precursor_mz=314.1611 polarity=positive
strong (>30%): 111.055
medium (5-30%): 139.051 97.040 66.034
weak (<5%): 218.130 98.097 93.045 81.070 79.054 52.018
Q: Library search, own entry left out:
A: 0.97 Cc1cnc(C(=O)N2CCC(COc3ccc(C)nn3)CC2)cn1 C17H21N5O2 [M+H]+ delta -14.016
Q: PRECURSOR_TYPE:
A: [M+H]+
Q: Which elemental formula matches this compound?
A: C16H19N5O2
Q: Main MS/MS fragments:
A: 111.055 C5H7N2O+, 97.040 C4H5N2O+, 66.034 C4H4N+
Q: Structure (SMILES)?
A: Cc1cnc(C(=O)N2CCC(COc3ncccn3)CC2)cn1
Q: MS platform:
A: Orbitrap ID-X
Q: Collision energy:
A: 60% (normalized)
